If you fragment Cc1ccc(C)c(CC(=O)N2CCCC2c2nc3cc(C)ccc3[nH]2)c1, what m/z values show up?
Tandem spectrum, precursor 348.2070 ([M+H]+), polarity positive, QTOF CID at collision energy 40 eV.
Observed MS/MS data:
HIGH, 30-100% | 185.108 [C12H13N2+], 133.077 [C8H9N2+]
MID, 5-30% | 119.086 [C9H11+], 170.085 [C11H10N2+], 70.065 [C4H8N+]
LOW, 0-5% | 173.108 [C11H13N2+], 202.134 [C12H16N3+]
CCS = 188.6
